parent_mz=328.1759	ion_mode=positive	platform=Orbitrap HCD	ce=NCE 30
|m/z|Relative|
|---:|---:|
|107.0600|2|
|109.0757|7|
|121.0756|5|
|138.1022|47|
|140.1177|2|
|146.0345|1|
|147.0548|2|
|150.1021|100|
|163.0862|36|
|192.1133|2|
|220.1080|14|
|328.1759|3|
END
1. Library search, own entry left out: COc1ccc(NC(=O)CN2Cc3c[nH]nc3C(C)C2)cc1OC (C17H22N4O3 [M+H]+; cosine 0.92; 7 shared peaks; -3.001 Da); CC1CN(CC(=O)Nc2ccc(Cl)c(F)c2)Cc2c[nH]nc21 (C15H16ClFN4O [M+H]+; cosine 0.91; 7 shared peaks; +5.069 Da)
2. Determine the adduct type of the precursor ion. [M+H]+
3. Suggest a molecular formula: C17H21N5O2
4. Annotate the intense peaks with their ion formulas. 220.1080 C11H14N3O2+; 163.0862 C9H11N2O+; 150.1021 C8H12N3+; 138.1022 C7H12N3+; 109.0757 C6H9N2+
5. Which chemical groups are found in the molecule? amide; tertiary amine; benzene ring; pyrazole
6. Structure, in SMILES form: CC(=O)Nc1cccc(NC(=O)CN2Cc3cn[nH]c3C(C)C2)c1
